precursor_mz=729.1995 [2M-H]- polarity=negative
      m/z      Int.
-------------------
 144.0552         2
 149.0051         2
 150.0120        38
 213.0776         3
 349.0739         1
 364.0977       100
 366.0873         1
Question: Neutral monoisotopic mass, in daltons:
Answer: 365.1043
Question: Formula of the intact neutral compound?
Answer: C19H16ClN5O
Question: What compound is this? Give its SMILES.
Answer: CC(NC(=O)c1cc2c(Cl)cccc2[nH]1)c1ccc(-n2cncn2)cc1
Question: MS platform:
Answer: Bruker timsTOF Pro 2
Question: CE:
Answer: 60 eV
Question: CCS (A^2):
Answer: 254.3
